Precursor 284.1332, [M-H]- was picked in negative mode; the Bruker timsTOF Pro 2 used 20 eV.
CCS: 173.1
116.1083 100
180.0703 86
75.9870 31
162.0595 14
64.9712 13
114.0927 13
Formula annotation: C14H23NO3S
Q: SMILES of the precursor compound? CC(C)(C)C(O)CNS(=O)(=O)CCc1ccccc1
Any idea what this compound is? N-(2-hydroxy-3,3-dimethylbutyl)-2-phenylethane-1-sulfonamide
